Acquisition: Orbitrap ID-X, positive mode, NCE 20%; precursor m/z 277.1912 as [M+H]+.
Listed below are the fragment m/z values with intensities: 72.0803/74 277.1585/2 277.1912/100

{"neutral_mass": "276.1838", "candidate_formulas": "C16H24N2O2 (+0.5 ppm), C9H24N8S (-2.0 ppm), C13H25FN2O3 (-3.6 ppm), C11H25ClN6 (+3.6 ppm)", "formula": "C16H24N2O2", "smiles": "CN(C)CCOc1cccc(NC(=O)C2CCCC2)c1"}
